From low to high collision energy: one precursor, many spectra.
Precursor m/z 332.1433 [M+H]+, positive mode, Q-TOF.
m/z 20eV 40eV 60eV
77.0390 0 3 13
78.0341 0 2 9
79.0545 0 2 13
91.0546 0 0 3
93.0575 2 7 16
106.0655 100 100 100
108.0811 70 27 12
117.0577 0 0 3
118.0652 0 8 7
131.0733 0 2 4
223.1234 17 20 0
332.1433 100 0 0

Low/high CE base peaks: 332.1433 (C17H22N3O2S+) / 106.0655 (C7H8N+).
Q: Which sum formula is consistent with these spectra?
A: C17H21N3O2S
Q: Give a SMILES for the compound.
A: CCNS(=O)(=O)c1ccc2c(c1)N(Cc1cccnc1C)CC2
